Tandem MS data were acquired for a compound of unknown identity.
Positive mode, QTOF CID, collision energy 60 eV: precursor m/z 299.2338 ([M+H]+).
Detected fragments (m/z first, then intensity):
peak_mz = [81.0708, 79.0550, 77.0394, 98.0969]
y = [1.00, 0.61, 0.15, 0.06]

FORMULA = C16H30N2O3
SMILES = CC(C)OC1CCC(NC(=O)NC2(CCO)CCC2)CC1
NAME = 3-[1-(2-hydroxyethyl)cyclobutyl]-1-[4-(propan-2-yloxy)cyclohexyl]urea
